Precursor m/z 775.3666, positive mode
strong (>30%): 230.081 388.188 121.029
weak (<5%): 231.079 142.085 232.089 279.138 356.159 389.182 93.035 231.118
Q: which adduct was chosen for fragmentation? [2M+H]+. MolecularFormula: C20H25N3O5. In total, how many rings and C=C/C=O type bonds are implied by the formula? 10. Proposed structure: COC(=O)N1CCC(NC(=O)c2ccc(OCc3c(C)noc3C)cc2)CC1. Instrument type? Bruker timsTOF Pro 2. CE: 40 eV. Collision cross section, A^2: 273.8.
